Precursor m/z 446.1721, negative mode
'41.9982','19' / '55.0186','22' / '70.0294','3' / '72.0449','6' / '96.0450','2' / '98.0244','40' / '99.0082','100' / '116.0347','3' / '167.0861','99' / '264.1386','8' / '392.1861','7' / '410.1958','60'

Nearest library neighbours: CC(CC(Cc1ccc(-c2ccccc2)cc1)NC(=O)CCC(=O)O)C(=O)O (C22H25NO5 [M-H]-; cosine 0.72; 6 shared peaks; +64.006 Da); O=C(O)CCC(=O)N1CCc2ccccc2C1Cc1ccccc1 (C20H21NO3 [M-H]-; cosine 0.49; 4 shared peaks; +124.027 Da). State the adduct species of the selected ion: [M+Cl]-. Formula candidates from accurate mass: C13H31ClN9O2P (0.0 ppm), C19H38ClNO2S2 (-1.3 ppm), C16H30F5NO5 (-4.2 ppm), C24H29NO5 (-4.6 ppm); 40 CHNOPSFCl formulas within 5 ppm. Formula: C24H29NO5. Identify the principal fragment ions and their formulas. 410.1958 C24H28NO5-; 392.1861 C24H26NO4-; 264.1386 C18H18NO-; 167.0861 C13H11-; 99.0082 C4H3O3-; 98.0244 C4H4NO2-; 55.0186 C3H3O-; 41.9982 CNO-. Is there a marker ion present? 41.9982 = cyanate. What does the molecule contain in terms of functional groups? carboxylic acid; ester; amide; benzene ring. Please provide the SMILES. O=C(O)CCC(=O)NC(Cc1ccc(-c2ccccc2)cc1)CC(C)C(=O)OCC. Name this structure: Sacubitril. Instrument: Orbitrap ID-X, MSn scans merged into one pseudo-MS2. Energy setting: stepped or merged NCE 20/30/40/60.
